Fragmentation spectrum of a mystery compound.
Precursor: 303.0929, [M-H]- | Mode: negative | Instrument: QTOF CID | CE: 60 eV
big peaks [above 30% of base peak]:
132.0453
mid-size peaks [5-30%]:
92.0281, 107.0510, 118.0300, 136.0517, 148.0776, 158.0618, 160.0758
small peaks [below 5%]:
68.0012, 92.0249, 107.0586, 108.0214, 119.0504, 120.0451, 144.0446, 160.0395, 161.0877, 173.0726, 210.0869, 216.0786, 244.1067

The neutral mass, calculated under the [M-H]- assumption, is 303.0929 + 1.0073 = 304.1002 Da.
Formula: C14H16N4O2S, +2.6 ppm, RDBE 9 (one of 50 candidates at 10 ppm).
Formulas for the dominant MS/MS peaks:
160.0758 C10H10NO-, loss of C4H5N3OS
158.0618 C10H8NO-, loss of C4H7N3OS
148.0776 C9H10NO-, loss of C5H5N3OS
132.0453 C8H6NO-, loss of C6H9N3OS
107.0510 C7H7O-, loss of C7H8N4OS
Which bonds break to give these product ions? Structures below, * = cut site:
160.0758 *Oc1cccc(C2CCCN2*)c1
158.0618 *Oc1cccc(C2CCCN2*)c1
107.0510 *c1cccc(OC)c1
The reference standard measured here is 2-(3-methoxyphenyl)-N-(1,3,4-thiadiazol-2-yl)pyrrolidine-1-carboxamide, C14H16N4O2S, C1(c2cccc(OC)c2)CCCN1C(=O)Nc1nncs1.
Because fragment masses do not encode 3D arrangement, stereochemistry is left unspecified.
